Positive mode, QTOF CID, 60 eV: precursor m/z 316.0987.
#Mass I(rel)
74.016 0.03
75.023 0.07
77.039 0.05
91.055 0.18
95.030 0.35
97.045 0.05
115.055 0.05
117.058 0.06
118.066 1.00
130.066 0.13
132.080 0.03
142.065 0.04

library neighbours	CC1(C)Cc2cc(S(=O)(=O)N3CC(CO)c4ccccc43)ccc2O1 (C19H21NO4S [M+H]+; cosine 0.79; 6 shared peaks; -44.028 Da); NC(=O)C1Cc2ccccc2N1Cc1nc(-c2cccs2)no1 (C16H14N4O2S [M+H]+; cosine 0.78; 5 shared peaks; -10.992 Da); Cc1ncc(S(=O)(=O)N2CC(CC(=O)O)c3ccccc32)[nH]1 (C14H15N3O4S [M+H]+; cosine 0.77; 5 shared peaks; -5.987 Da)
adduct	[M+H]+
candidate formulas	C17H14FNO4 (+2.3 ppm), C17H17NO3S (-4.7 ppm), C11H23FNO2PS2 (+7.1 ppm), C10H11F2N7O3 (+7.2 ppm); 53 CHNOPSFCl formulas within 10 ppm
formula	C17H14FNO4
fragments	118.066 C8H8N+, 95.030 C6H4F+, 91.055 C7H7+
rdbe	11
smiles	O=C(O)C1CN(C(=O)COc2ccc(F)cc2)c2ccccc21
